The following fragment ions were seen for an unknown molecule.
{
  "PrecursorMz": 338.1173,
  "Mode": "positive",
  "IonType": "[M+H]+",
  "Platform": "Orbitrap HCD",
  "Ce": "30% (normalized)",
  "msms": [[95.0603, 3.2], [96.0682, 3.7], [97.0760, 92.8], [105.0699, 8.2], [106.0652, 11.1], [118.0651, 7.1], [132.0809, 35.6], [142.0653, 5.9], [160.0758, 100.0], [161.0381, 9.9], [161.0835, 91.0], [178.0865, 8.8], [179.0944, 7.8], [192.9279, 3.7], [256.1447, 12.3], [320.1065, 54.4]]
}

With [M+H]+ as the ion type, we get M = 338.1173 - 1.0073 = 337.1100.
Taking C15H19N3O4S from the 37 candidates at 5 ppm (+1.2 ppm error, RDBE 8).
Which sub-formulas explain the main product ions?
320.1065 C15H18N3O3S+, loss of water (H2O)
178.0865 C10H12NO2+, loss of C5H8N2O2S
161.0835 C10H11NO+, loss of C5H9N2O3S
161.0381 C5H9N2O2S+, loss of C10H11NO2
160.0758 C10H10NO+, loss of C5H10N2O3S
132.0809 C9H10N+, loss of C6H10N2O4S
106.0652 C7H8N+, loss of C8H12N2O4S
105.0699 C8H9+, loss of C7H11N3O4S
97.0760 C5H9N2+, loss of C10H11NO4S
Pieces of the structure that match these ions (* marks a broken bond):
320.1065 *C(=O)CCCc1ccc(NS(=O)(=O)c2c(C)cnn2C)cc1
178.0865 *Nc1ccc(CCCC(=O)O)cc1
161.0835 *Nc1ccc(CCCC(*)=O)cc1
161.0381 *S(=O)(=O)c1c(C)cnn1C
Structure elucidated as Cc1cnn(C)c1S(=O)(=O)Nc1ccc(CCCC(=O)O)cc1; its formula is C15H19N3O4S.
